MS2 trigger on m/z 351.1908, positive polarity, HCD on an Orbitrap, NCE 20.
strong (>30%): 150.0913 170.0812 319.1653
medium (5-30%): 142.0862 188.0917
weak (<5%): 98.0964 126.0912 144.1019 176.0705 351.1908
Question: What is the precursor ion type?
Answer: [M+H]+
Question: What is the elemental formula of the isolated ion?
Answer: C18H27N2O5+
Question: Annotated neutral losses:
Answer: CH4O (methanol) to 319.1653
Question: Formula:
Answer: C18H26N2O5
Question: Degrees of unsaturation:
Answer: 7
Question: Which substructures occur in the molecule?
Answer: carboxylic acid; methoxy; urea; benzene ring; piperidine
Question: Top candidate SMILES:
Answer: COc1cccc(C(CNC(=O)N2CCC(C)(C(=O)O)CC2)OC)c1
